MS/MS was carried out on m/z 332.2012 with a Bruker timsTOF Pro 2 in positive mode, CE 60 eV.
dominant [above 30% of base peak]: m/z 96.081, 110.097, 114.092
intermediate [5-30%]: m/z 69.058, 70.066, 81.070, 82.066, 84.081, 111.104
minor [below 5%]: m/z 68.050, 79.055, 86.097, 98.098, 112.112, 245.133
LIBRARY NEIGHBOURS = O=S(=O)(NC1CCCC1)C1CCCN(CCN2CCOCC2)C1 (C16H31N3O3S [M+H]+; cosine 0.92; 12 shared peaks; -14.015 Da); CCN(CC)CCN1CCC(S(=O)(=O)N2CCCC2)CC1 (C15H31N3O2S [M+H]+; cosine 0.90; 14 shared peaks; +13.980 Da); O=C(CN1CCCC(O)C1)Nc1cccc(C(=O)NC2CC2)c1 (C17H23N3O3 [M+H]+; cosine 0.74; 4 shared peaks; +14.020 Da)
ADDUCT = [M+H]+
FORMULA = C15H29N3O3S
FRAGMENTS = 114.092 C6H12NO+, 110.097 C7H12N+, 96.081 C6H10N+
SMILES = O=S(=O)(C1CCN(CCN2CCOCC2)CC1)N1CCCC1
